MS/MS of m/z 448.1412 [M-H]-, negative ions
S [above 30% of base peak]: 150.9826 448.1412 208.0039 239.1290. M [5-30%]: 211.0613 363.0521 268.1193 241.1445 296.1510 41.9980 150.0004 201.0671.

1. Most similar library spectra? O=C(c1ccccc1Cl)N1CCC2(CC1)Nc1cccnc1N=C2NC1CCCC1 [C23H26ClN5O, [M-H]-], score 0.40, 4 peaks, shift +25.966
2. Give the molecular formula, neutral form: C21H22F3N5OS
3. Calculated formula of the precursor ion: C21H21F3N5OS-
4. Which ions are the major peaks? 296.1510 C16H18N5O-; 268.1193 C14H14N5O-; 208.0039 C10H4F2NS-; 41.9980 CNO-
5. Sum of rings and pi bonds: 12
6. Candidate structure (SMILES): O=C(c1ccc(C(F)(F)F)s1)N1CCC2(C1)Nc1cccnc1N=C2NC1CCCC1
7. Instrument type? Orbitrap ID-X
8. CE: merged NCE 20/30/60
